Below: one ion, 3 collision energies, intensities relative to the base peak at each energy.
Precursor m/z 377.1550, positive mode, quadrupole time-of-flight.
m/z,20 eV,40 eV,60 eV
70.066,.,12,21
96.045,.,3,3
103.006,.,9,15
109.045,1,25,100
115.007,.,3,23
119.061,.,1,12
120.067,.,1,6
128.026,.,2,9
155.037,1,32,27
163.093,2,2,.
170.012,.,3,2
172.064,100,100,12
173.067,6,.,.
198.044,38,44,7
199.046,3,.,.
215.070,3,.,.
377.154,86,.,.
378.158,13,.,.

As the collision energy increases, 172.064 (C7H11ClN3+) gives way to 109.045 (C7H6F+) as the dominant ion.
{"adduct": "[M+H]+", "fragments": "198.044 C8H9ClN3O+, 172.064 C7H11ClN3+, 155.037 C7H8ClN2+, 119.061 C7H7N2+, 109.045 C7H6F+, 103.006 C3H4ClN2+, 70.066 C4H8N+", "formula": "C19H22ClFN4O", "smiles": "O=C(NCC1(c2ccc(F)cc2)CCC1)N1CCC(n2cc(Cl)cn2)C1"}
